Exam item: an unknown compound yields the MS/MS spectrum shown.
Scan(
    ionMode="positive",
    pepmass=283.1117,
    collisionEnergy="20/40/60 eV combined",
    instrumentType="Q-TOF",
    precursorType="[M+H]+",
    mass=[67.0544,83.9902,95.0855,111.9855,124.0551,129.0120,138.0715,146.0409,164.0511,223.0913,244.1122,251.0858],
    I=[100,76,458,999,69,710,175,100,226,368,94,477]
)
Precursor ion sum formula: C13H19N2O3S+. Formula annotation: C13H18N2O3S. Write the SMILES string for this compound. COC(=O)C1(CNC(=O)c2cscn2)CCCCC1.
